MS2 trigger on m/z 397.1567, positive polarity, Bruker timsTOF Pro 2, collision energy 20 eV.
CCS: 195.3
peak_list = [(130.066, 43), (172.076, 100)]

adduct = [M+H]+
formula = C22H21FN2O4
precursor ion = C22H22FN2O4+
smiles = CC(=O)N1C=Cc2ccccc2C1CC(=O)NC(CC(=O)O)c1ccc(F)cc1
